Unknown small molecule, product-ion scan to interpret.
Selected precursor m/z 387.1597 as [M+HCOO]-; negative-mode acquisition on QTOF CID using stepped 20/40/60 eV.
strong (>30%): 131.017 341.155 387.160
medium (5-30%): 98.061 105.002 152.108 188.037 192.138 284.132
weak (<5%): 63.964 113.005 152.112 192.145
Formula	C16H26N2O4S
Rdbe	5
Groups	amide
Smiles	CNC(=O)CC1CS(=O)(=O)CCN1C(=O)CC1CC2CCC1C2
